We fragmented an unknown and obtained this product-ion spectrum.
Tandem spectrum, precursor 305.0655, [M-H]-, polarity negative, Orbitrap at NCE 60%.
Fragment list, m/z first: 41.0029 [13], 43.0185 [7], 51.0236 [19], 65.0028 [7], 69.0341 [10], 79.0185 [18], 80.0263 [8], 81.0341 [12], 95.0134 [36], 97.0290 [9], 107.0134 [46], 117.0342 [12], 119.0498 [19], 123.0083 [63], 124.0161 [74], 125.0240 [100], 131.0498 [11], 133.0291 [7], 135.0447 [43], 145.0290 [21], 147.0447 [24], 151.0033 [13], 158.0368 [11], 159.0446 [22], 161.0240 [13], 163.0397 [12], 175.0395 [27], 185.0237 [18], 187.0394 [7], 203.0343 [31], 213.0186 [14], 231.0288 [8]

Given [M-H]-, one obtains M = 305.0655 + 1.0073 = 306.0728 Da.
36 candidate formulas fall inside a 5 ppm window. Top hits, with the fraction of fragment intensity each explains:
C9H15N4O6P -0.5 ppm, 99%
C16H15FO3S +0.6 ppm, 91%
C13H16F2O4S -3.1 ppm, 91%
C15H14O7 -3.8 ppm, 100%
C11H10N6O5 +4.9 ppm, 97%
Best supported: C15H14O7, mass error -3.8 ppm, RDBE 9.
Product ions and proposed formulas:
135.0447 C8H7O2-, loss of C7H6O5
125.0240 C6H5O3-, loss of C9H8O4
124.0161 C6H4O3-, loss of C9H9O4
123.0083 C6H3O3-, loss of C9H10O4
107.0134 C6H3O2-, loss of C9H10O5
Fragment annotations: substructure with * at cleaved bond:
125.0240 *c1ccc(O)c(O)c1O
124.0161 *c1ccc(O)c(O)c1O
123.0083 *c1ccc(O)c(O)c1O
The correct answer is Ethyl 5-)2-oxo-2-(2,3,4-trihydroxyphenyl)ethyl(furan-2-carboxylate, C15H14O7, SMILES CCOC(=O)c1ccc(CC(=O)c2ccc(O)c(O)c2O)o1.
